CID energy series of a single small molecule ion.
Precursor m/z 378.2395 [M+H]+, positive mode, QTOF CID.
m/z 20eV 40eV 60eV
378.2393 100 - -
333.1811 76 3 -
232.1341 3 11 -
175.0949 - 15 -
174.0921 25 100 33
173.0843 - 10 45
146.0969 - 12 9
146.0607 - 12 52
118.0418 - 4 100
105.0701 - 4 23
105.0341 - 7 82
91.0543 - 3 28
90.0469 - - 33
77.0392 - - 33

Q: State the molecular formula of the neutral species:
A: C20H31N3O4
Q: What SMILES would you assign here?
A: CC1CN(Cc2ccc(C(=O)N(CCN(C)C)CC(=O)O)cc2)CC(C)O1
